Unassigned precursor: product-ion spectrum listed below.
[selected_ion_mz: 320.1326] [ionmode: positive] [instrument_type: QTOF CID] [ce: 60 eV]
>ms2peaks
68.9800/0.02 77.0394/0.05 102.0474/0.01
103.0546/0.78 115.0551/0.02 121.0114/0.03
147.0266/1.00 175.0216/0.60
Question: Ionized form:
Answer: [M+H]+
Question: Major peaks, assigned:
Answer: 175.0216 C10H7OS+, 147.0266 C9H7S+, 77.0394 C6H5+
Question: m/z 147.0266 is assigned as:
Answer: C9H7S+
Question: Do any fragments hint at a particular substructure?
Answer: 77.0394 = phenyl
Question: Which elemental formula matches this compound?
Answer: C17H21NO3S
Question: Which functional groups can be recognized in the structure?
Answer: amide; methoxy; benzene ring; morpholine; thiophene
Question: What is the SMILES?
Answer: COCCC1COCCN1C(=O)c1cc2cc(C)ccc2s1
Question: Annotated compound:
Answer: 3-(2-methoxyethyl)-4-(5-methyl-1-benzothiophene-2-carbonyl)morpholine
